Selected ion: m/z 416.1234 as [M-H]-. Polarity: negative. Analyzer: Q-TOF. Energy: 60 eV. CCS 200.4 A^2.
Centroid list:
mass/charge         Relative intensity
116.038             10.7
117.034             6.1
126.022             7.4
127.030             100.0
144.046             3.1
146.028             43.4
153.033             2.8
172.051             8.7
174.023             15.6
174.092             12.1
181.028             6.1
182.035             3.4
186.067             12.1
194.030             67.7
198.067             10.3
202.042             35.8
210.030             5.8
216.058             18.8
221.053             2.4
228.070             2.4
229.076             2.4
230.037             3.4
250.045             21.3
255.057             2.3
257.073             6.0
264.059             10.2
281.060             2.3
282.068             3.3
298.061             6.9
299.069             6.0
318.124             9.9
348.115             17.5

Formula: C21H18F3N3O3
Groups: amide; benzene ring; furan; imidazole; trifluoromethyl
Smiles: CCN(Cc1cc2ccccc2o1)C(=O)c1ccc2[nH]c(=O)n(CC(F)(F)F)c2c1
